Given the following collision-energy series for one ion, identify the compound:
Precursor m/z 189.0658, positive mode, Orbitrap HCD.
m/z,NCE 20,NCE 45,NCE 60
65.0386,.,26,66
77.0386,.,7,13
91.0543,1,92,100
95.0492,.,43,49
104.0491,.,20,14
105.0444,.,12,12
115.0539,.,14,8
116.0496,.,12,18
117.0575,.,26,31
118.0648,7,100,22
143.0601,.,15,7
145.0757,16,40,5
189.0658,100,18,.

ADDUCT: [M+H]+
FRAGMENTS: 145.0757 C9H9N2+; 143.0601 C9H7N2+; 95.0492 C6H7O+; 77.0386 C6H5+
FORMULA: C10H8N2O2
SMILES: O=C(O)c1ccc(-n2cccn2)cc1
NAME: 4-(1H-Pyrazol-1-yl)benzoic acid
